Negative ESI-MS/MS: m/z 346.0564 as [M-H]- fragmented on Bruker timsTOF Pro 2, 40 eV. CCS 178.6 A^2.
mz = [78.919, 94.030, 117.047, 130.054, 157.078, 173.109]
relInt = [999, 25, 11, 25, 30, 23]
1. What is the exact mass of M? 347.0633
2. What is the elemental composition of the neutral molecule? C16H18BrN3O
3. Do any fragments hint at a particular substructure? 78.919 = bromide
4. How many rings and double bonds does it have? 9
5. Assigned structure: CC(C)C(NCc1ccc(Br)o1)c1nc2ccccc2[nH]1
